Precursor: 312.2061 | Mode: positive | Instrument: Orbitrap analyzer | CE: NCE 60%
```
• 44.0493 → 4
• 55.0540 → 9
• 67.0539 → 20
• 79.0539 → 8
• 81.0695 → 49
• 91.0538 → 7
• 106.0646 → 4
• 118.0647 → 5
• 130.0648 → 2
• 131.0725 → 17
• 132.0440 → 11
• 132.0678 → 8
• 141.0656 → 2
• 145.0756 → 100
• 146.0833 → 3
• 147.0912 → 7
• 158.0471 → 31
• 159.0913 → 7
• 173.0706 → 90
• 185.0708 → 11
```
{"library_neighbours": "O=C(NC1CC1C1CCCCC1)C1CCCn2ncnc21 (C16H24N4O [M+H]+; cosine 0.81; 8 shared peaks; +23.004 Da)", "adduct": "[M+H]+", "neutral_mass": "311.1998", "formula": "C19H25N3O", "fragments": "173.0706 C10H9N2O+, 145.0756 C9H9N2+, 81.0695 C6H9+", "smiles": "O=C(Nc1ccc2ccn(C)c2c1)N1CC2CCCCCCC21"}
